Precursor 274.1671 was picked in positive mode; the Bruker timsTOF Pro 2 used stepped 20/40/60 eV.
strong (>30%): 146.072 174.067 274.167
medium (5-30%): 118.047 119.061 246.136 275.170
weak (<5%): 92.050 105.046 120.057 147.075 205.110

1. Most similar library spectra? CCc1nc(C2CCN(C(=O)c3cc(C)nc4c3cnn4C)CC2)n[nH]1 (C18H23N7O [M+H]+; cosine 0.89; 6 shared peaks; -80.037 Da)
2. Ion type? [M+H]+
3. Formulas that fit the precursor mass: C6H21ClFN9 (+2.1 ppm), C12H24N3O2P (-2.9 ppm), C14H19N5O (+3.2 ppm); 10 CHNOPSFCl formulas within 10 ppm
4. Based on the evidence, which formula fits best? C14H19N5O
5. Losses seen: C2H4 (ethylene) to 246.136
6. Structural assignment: Cc1cc(C(=O)N(C)C2CCNC2)c2cnn(C)c2n1
